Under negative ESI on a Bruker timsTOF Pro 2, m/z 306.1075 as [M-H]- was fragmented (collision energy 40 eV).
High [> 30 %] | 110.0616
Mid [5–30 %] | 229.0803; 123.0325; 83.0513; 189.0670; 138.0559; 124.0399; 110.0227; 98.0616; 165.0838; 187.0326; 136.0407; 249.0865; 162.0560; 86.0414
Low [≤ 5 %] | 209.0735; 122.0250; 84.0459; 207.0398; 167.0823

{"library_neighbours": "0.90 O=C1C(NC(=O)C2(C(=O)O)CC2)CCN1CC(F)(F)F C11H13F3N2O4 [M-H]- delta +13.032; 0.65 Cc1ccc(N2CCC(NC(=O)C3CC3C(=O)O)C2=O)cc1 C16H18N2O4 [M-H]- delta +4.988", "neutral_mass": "307.1144", "candidate_formulas": "C14H20ClF2NO2 (-0.9 ppm), C12H16F3N3O3 (+1.3 ppm), C16H19FNO2P (+3.4 ppm), C13H23FNO2PS (-7.6 ppm), C15H21N3S2 (-9.5 ppm); 37 CHNOPSFCl formulas within 10 ppm", "formula": "C12H16F3N3O3", "fragments": "123.0325 C6H5NO2-, 110.0616 C6H8NO-, 83.0513 C5H7O-", "smiles": "CNC(=O)C1(C(=O)NC2CCN(CC(F)(F)F)C2=O)CC1"}
